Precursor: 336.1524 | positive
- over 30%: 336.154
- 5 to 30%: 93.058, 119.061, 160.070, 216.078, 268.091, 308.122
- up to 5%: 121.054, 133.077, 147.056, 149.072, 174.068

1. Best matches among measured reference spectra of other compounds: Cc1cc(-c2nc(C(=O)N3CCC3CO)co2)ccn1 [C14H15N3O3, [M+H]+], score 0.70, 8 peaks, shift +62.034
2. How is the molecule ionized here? [M+H]+
3. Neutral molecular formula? C17H19F2N3O2
4. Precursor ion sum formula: C17H20F2N3O2+
5. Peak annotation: 308.122 C15H16F2N3O2+; 268.091 C12H12F2N3O2+; 216.078 C11H10N3O2+
6. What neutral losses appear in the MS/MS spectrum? C2H4 (ethylene) to 308.122
7. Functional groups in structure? amide, pyridine
8. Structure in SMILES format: Cc1cc(-c2nc(C(=O)N(CC(F)F)CC3CCC3)co2)ccn1
9. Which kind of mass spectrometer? Bruker timsTOF Pro 2
10. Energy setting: stepped 20/40/60 eV
11. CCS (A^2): 184.2
